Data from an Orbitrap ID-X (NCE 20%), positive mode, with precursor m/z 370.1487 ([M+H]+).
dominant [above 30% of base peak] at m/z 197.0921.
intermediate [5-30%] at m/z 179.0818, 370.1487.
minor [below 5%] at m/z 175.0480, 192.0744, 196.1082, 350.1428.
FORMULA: C16H18F3N5O2
SMILES: O1C(C)Cc2c(C(=O)N3CCc4[nH]nc(C(F)(F)F)c4C3)n[nH]c2C1C
